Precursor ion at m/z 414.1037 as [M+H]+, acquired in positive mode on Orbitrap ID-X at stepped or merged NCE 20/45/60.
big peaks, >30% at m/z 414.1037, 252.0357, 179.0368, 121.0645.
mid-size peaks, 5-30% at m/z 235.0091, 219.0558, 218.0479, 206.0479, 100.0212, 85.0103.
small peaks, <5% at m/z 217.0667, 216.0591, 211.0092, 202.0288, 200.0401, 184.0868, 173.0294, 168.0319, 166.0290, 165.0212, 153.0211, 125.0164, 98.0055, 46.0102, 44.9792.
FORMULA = C21H20ClN3O2S
SMILES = COc1ccc(CCC(=O)Nc2c3c(nn2-c2ccc(Cl)cc2)CSC3)cc1
